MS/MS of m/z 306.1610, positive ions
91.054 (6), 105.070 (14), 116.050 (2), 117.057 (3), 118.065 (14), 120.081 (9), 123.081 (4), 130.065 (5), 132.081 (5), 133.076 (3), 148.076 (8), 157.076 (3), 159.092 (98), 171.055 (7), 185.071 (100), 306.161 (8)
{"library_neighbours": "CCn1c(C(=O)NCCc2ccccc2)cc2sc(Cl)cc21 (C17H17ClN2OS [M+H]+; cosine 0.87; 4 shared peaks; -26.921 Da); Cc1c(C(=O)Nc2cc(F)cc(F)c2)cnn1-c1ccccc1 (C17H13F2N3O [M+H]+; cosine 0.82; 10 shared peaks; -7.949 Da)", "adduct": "[M+H]+", "neutral_mass": "305.1528", "candidate_formulas": "C13H24ClF4N (+1.3 ppm), C11H21ClFN7 (+2.0 ppm), C19H19N3O (+3.0 ppm); 13 CHNOPSFCl formulas within 5 ppm", "formula": "C19H19N3O", "name": "N-(2,5-dimethylphenyl)-3-methyl-1-phenyl-1H-pyrazole-5-carboxamide", "smiles": "Cc1ccc(C)c(NC(=O)c2cc(C)nn2-c2ccccc2)c1", "instrument": "Orbitrap ID-X", "collision_energy": "NCE 45"}
